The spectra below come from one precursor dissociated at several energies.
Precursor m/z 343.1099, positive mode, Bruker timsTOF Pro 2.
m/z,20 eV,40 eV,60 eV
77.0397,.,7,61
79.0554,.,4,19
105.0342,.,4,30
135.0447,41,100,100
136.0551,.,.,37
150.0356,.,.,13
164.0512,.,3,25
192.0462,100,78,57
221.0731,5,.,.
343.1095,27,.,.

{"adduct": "[M+H]+", "fragments": "192.0462 C10H7FNO2+; 164.0512 C9H7FNO+; 150.0356 C8H5FNO+; 136.0551 C8H7FN+", "formula": "C18H15FN2O4", "smiles": "O=C1CCc2cc(C(=O)NCc3cccc4c3OCO4)c(F)cc2N1", "name": "N-[(1,3-dioxaindan-4-yl)methyl]-7-fluoro-2-oxo-1,2,3,4-tetrahydroquinoline-6-carboxamide"}
